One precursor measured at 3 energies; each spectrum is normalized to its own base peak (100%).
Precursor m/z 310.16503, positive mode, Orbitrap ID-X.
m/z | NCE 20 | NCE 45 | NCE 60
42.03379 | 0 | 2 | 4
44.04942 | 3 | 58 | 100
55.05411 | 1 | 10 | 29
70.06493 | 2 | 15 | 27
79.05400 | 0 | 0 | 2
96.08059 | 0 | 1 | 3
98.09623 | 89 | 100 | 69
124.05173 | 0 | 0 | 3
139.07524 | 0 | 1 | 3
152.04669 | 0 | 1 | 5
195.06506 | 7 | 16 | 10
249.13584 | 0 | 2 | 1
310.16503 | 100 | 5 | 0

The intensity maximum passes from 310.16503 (C16H24NO5+) at low energy to 44.04942 (C2H6N+) at high energy.
1. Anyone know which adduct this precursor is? [M+H]+
2. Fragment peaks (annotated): 195.06506 C10H11O4+, 98.09623 C6H12N+, 70.06493 C4H8N+, 55.05411 C4H7+, 44.04942 C2H6N+
3. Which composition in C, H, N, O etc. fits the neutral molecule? C16H23NO5
4. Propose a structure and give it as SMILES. O=C(OC1CCN(C)CC1)c1cc(OC)c(OC)c(OC)c1
5. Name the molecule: 1-methylpiperidin-4-yl 3,4,5-trimethoxybenzoate
